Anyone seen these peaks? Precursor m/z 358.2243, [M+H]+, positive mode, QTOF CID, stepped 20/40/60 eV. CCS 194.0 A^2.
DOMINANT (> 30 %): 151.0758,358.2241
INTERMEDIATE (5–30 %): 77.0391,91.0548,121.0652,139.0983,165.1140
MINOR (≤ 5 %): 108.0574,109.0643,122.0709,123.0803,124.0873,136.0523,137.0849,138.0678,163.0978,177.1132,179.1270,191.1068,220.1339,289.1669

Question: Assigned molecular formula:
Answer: C19H27N5O2
Question: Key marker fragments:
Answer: 91.0548 = benzyl/tropylium, 77.0391 = phenyl
Question: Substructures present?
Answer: methoxy, tertiary amine, benzene ring, pyrrolidine, pyrimidine
Question: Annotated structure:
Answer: COc1cc(CN2CCC(Nc3ccnc(N(C)C)n3)C2)cc(OC)c1
